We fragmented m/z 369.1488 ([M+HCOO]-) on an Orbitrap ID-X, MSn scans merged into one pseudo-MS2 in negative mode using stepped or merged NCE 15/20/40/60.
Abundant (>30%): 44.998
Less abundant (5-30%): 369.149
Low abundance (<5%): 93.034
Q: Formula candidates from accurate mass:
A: C16H24N2O3S (-0.5 ppm), C13H25FN2O4S (-4.0 ppm), C11H19F3N6O2 (-4.8 ppm); 21 CHNOPSFCl formulas within 5 ppm
Q: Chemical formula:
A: C16H24N2O3S
Q: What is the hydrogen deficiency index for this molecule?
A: 6
Q: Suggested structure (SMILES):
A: O=C(NCCOc1ccccc1)NCC1(OC)CCSCC1
